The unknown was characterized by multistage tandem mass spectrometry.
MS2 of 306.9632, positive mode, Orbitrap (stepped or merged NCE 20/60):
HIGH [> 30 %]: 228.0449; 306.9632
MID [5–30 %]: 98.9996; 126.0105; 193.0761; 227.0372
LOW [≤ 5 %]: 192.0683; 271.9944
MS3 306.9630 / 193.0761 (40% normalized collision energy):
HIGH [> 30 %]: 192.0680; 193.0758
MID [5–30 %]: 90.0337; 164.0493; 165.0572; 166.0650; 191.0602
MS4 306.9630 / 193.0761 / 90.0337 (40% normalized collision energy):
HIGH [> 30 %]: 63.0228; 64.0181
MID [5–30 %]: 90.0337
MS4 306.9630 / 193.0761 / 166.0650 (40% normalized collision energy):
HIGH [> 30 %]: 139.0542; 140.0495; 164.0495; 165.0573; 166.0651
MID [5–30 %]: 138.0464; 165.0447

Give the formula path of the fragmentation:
C13H9BrClN2+, minus BrCl gives C13H9N2+, minus CHN gives C12H8N+
Q: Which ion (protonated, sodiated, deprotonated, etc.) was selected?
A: [M+H]+
Q: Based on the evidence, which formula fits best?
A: C13H8BrClN2
Q: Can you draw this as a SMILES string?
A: Clc1ccc2nc(-c3cccc(Br)c3)[nH]c2c1
